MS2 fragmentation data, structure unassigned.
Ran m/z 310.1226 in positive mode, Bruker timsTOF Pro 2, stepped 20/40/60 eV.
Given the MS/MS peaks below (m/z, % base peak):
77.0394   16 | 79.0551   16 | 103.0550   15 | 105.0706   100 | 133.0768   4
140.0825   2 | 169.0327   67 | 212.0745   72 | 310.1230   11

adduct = [M+H]+
neutral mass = 309.1147
formula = C14H19N3O3S
rdbe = 7
groups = sulfonamide; benzene ring
smiles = c1(C)cc(S(=O)(=O)N(C)Cc2nc(CC)no2)ccc1C
